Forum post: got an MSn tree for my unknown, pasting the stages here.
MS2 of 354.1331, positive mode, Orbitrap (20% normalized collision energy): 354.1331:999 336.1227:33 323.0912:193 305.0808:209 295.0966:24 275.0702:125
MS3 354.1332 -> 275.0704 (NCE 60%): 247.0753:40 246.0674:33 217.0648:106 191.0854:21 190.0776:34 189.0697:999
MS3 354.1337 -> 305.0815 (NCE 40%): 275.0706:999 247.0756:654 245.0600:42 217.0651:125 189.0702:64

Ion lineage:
C20H20NO5+ -(C2H9NO2)-> C18H11O3+
C20H20NO5+ -(CH7NO)-> C19H13O4+
Q: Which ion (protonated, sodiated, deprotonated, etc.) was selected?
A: [M+H]+
Q: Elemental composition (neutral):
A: C20H19NO5
Q: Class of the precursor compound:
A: Alkaloids and derivatives > Benzophenanthridine alkaloids > Hexahydrobenzophenanthridine alkaloids
Q: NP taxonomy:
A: Alkaloids; Tyrosine alkaloids; Isoquinoline alkaloids
Q: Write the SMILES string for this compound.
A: c12ccc3c(c1CN(C)C1c4cc5c(cc4CC(O)C21)OCO5)OCO3
Q: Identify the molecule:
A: Chelidonine
Q: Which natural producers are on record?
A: Chelidonium majus, Stylophorum diphyllum, Sarcocapnos saetabensis, among others
